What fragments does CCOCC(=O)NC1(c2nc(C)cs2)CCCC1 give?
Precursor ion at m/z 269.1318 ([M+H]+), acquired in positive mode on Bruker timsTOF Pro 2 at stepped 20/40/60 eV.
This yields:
# DOMINANT [30-100%]
166.0692 [C9H12NS+]
# INTERMEDIATE [5-30%]
100.0219 [C4H6NS+],112.0219 [C5H6NS+],138.0374 [C7H8NS+],168.0657
# MINOR [0-5%]
67.0544 [C5H7+],73.0106,137.0300 [C7H7NS+],150.0376 [C8H8NS+],151.0447 [C8H9NS+],164.0531 [C9H10NS+],269.1325 [C13H21N2O2S+]
